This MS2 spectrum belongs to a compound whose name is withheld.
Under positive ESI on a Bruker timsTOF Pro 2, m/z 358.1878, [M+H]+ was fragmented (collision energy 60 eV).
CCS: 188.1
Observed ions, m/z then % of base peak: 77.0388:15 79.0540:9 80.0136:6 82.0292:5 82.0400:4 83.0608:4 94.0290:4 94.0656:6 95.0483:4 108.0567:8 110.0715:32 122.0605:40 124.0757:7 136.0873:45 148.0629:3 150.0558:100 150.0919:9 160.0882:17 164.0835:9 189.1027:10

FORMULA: C18H23N5O3
SMILES: COC1CC(c2nnc3n2CCC3)N(C(=O)c2noc3c2CCCC3)C1
